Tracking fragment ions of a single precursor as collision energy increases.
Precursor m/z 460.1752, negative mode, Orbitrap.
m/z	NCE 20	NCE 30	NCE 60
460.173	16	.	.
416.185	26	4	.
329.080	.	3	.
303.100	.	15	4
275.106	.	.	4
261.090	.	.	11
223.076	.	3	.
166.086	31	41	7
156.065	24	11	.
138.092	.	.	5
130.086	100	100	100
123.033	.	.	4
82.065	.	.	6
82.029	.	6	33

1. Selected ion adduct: [M-H]-
2. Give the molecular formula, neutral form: C27H27NO6
3. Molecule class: Organoheterocyclic compounds / Benzofurans
4. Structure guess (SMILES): Cc1oc2cc3oc(=O)c(CC(=O)NC(CC(C)C)C(=O)O)c(C)c3cc2c1-c1ccccc1
5. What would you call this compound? EiM07-29288
